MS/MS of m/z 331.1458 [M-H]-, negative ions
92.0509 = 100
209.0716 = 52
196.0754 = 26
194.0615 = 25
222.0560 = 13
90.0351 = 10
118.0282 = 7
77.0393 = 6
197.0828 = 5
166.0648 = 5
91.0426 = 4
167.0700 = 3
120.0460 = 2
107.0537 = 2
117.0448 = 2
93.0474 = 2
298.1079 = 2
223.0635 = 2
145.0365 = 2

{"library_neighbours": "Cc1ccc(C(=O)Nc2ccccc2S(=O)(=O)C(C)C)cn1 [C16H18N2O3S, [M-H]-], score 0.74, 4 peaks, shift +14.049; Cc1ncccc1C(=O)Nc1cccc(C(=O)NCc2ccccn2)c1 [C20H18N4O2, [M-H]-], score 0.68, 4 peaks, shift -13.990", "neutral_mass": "332.1525", "formula": "C21H20N2O2", "fragments": "222.0560 C14H8NO2-; 209.0716 C13H9N2O-; 196.0754 C13H10NO-; 194.0615 C13H8NO-; 118.0282 C7H4NO-; 92.0509 C6H6N-; 90.0351 C6H4N-; 77.0393 C6H5-", "smiles": "COc1cccc(CNc2ccccc2C(=O)Nc2ccccc2)c1", "instrument": "Bruker timsTOF Pro 2", "collision_energy": "60 eV", "ccs": "179.8"}
